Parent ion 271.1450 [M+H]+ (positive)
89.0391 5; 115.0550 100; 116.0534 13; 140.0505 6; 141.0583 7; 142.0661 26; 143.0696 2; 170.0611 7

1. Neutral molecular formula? C16H18N2O2
2. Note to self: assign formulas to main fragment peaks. 170.0611 C11H8NO+; 142.0661 C10H8N+; 141.0583 C10H7N+; 140.0505 C10H6N+
3. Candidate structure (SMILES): Cc1ccc2cccc(C(=O)N3CCCC3CO)c2n1
4. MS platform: Bruker timsTOF Pro 2
5. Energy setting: 60 eV
6. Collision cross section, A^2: 161.7
